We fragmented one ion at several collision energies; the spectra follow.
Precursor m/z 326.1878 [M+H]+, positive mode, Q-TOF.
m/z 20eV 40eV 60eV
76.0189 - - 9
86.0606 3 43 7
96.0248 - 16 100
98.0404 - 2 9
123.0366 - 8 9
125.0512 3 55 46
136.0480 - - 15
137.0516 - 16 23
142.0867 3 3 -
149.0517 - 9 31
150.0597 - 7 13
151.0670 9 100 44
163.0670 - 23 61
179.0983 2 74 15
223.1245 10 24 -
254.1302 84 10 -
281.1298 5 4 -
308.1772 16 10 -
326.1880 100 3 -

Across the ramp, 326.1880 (C16H25FN3O3+) is the base peak at the low end and 96.0248 (C5H3FN+) at the high end.
Question: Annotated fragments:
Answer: 308.1772 C16H23FN3O2+; 254.1302 C12H17FN3O2+; 223.1245 C12H16FN2O+; 179.0983 C10H12FN2+; 163.0670 C9H8FN2+; 151.0670 C8H8FN2+; 150.0597 C8H7FN2+; 149.0517 C8H6FN2+
Question: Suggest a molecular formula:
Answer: C16H24FN3O3
Question: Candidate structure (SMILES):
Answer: CN(C)C(=O)COCC1CN(c2ccc(F)cn2)CC(C)(C)O1
Question: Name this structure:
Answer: 2-{[4-(5-fluoropyridin-2-yl)-6,6-dimethylmorpholin-2-yl]methoxy}-N,N-dimethylacetamide
